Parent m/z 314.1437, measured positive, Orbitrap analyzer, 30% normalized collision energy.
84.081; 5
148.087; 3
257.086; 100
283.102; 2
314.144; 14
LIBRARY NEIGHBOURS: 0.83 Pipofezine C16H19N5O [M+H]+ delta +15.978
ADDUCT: [M+H]+
NEUTRAL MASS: 313.1361
FORMULA: C16H19N5S
FRAGMENTS: 257.086 C13H13N4S+, 84.081 C5H10N+
SMILES: Cc1cc(C)c2c(n1)sc1c(N3CCN(C)CC3)ncnc12
